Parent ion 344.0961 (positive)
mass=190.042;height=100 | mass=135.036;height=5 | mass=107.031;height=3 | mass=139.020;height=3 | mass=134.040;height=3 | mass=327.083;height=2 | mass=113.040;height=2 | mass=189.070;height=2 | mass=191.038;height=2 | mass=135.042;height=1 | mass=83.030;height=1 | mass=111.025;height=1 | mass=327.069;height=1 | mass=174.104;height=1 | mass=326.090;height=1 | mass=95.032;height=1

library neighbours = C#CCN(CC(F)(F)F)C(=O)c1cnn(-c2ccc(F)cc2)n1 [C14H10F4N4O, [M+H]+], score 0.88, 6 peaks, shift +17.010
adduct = [M+H]+
neutral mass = 343.0881
candidate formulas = C10H17Cl2F2N7 (-0.7 ppm), C16H11F2N5O2 (+2.2 ppm), C7H18Cl2F3N7O (-4.0 ppm); 86 CHNOPSFCl formulas within 10 ppm
formula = C16H11F2N5O2
precursor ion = C16H12F2N5O2+
smiles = NC(=O)c1ccc(NC(=O)c2cnn(-c3ccc(F)cc3)n2)c(F)c1
name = N-(4-carbamoyl-2-fluorophenyl)-2-(4-fluorophenyl)-2H-1,2,3-triazole-4-carboxamide
instrument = Bruker timsTOF Pro 2
collision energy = 40 eV
ccs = 249.9
